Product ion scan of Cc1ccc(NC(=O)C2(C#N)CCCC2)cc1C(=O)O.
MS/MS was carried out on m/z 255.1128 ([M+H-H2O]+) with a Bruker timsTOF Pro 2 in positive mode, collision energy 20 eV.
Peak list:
{"peak_list": [[94.065, 11, "C6H8N+"], [107.049, 3, "C7H7O+"], [132.044, 2, "C8H6NO+"], [146.060, 4, "C9H8NO+"], [160.040, 4, "C9H6NO2+"], [184.113, 12, "C13H14N+"], [198.092, 3, "C13H12NO+"], [199.124, 2, "C13H15N2+"], [200.109, 2, "C13H14NO+"], [212.107, 11, "C14H14NO+"], [213.066, 15, "C12H9N2O2+"], [227.118, 23, "C14H15N2O+"], [255.113, 100, "C15H15N2O2+"]]}
